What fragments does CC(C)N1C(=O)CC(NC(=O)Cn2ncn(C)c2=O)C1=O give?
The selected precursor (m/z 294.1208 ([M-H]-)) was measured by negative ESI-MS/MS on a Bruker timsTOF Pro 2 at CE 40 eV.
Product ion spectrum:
97.005 (0.17);
98.013 (0.74);
98.037 (1.00);
110.025 (0.06);
113.071 (0.08);
124.027 (0.17);
125.072 (0.19);
153.067 (0.73)
CCS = 169.3
